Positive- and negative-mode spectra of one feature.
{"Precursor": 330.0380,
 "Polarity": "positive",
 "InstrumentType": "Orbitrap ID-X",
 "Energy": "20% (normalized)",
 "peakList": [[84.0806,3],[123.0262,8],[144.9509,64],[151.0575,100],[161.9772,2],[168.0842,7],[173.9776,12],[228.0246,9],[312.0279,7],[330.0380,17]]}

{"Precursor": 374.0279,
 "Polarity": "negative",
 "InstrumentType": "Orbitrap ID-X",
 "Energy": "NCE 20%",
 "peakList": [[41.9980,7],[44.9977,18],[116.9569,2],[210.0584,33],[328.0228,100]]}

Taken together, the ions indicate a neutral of 329.0307 from 330.0380 as [M+H]+; 329.0297 from 374.0279 as [M+HCOO]-.
{"formula": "C14H16ClNO2S2", "fragments": "from the [M+HCOO]- precursor, 328.0228 C14H15ClNO2S2-; 210.0584 C10H12NO2S-; 41.9980 CNO-", "smiles": "O=C(NCCC(CCO)c1cccs1)c1ccc(Cl)s1"}
